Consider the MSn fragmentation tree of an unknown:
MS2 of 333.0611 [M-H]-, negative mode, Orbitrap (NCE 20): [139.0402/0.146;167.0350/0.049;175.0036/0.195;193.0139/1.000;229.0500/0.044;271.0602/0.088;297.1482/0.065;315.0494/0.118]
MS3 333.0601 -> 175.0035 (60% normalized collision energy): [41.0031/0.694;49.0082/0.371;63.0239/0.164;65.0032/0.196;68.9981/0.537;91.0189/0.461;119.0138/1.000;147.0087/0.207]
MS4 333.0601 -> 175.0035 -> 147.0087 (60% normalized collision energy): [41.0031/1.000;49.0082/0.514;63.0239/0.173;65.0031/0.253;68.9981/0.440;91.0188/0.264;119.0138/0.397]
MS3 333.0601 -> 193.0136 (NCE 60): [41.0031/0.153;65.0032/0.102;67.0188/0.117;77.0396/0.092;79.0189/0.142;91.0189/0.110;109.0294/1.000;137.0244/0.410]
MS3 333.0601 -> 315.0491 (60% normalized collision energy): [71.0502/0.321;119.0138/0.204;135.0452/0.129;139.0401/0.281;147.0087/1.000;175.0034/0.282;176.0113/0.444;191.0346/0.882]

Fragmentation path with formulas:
C16H13O8- -(C7H10O4)-> C9H3O4- -(CO)-> C8H3O3-
C16H13O8- -(C7H8O3)-> C9H5O5-
C16H13O8- -(H2O)-> C16H11O7-
formula	C16H14O8
np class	Shikimates and Phenylpropanoids > Flavonoids > Dihydroflavonols
smiles	c1(O)c(C)c(O)cc2c1C(=O)C(O)C(c1cc(O)c(O)c(O)c1)O2
name	Cedrin
